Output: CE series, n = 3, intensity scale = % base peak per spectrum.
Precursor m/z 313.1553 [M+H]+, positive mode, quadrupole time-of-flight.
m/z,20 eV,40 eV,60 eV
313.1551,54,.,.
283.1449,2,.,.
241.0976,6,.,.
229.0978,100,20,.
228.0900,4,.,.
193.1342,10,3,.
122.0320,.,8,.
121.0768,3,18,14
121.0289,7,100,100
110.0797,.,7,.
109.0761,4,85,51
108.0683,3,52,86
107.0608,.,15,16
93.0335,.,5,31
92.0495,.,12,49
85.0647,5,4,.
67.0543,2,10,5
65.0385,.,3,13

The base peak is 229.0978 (C13H13N2O2+) when the collision energy is low and 121.0289 (C7H5O2+) when it is high.
Formula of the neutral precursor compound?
C18H20N2O3
Proposed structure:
O=C(Nc1ccc(NC2CCOCC2)cc1)c1ccccc1O
